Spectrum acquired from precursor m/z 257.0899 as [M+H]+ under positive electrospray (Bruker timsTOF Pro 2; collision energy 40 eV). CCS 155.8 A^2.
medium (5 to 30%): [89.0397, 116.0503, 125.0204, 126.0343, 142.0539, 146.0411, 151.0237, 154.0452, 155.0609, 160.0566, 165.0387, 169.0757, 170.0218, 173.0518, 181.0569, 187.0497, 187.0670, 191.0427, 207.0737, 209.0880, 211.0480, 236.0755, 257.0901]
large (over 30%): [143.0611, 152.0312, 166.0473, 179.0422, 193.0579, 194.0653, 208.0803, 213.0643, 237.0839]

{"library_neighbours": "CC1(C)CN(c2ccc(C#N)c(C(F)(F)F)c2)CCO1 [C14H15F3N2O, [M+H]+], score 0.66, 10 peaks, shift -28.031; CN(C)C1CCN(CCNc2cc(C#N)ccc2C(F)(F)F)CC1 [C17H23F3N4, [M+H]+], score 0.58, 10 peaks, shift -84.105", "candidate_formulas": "C12H11F3N2O (+1.1 ppm), C9H12F4N2O2 (-3.4 ppm), C9H18ClFN2OS (+5.4 ppm), C8H18FN2O2PS (+6.1 ppm), C7H14F2N4O2S (+8.1 ppm); 26 CHNOPSFCl formulas within 10 ppm", "formula": "C12H11F3N2O", "fragments": "237.0839 C12H11F2N2O+, 213.0643 C10H8F3N2+, 209.0880 C11H11F2N2+, 208.0803 C11H10F2N2+, 194.0653 C10H8F2N2+, 181.0569 C9H7F2N2+, 170.0218 C8H3F3N+, 165.0387 C9H5F2N+", "smiles": "N#Cc1ccc(N2CCOCC2)cc1C(F)(F)F"}
